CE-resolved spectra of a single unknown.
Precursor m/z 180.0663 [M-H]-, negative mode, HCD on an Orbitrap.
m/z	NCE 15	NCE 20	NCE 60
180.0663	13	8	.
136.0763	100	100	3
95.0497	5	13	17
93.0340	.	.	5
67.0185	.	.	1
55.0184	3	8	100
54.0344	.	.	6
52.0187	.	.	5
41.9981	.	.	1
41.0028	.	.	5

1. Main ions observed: 136.0763 C8H10NO-
2. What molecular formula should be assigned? C9H11NO3
3. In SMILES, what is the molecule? O=C(O)c1oc(CC2CC2)nc1C
4. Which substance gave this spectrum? 2-(cyclopropylmethyl)-4-methyl-1,3-oxazole-5-carboxylic acid
